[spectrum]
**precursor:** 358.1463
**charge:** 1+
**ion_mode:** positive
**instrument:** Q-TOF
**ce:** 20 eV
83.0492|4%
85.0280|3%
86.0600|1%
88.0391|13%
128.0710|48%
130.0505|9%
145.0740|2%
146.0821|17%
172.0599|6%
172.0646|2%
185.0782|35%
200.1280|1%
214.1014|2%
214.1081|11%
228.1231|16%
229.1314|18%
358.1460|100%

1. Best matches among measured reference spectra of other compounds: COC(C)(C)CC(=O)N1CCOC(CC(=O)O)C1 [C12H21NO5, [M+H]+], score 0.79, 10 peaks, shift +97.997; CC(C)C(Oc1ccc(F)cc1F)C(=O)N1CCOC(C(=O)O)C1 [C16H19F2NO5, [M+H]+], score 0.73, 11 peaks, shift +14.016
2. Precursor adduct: [M+H]+
3. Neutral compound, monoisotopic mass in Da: 357.1388
4. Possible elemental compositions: C17H21F2NO5 (+0.7 ppm), C12H21F6NO4 (+4.3 ppm), C14H29Cl2N3OS (-5.1 ppm), C12H28ClN5OS2 (-9.4 ppm); 70 CHNOPSFCl formulas within 10 ppm
5. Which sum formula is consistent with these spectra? C17H21F2NO5
6. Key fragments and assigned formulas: 229.1314 C11H19NO4+; 228.1231 C11H18NO4+; 185.0782 C10H11F2O+; 172.0599 C7H10NO4+; 146.0821 C6H12NO3+; 130.0505 C5H8NO3+; 128.0710 C6H10NO2+; 88.0391 C3H6NO2+
7. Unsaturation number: 7
8. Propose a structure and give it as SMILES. CC(C)C(Oc1ccc(F)cc1F)C(=O)N1CCOC(CC(=O)O)C1
